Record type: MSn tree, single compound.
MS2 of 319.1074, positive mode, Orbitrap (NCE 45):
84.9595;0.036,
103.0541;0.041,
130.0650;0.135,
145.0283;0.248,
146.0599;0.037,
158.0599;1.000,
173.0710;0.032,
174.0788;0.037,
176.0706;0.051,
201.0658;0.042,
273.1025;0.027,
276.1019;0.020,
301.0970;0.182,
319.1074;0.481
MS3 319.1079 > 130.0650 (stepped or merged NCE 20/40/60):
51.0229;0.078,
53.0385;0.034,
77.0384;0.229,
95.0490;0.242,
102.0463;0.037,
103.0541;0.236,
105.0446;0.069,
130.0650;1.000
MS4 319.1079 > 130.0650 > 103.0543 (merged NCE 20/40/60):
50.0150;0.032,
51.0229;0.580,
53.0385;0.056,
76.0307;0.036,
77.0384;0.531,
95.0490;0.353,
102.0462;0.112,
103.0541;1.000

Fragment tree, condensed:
C19H15N2O3+ -(C10H7NO3)-> C9H8N+ -(CHN)-> C8H7+
Give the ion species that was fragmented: [M+H]+. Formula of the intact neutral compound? C19H14N2O3. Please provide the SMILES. O=C(NCc1cncc(-c2ccoc2)c1)c1cc2ccccc2o1.
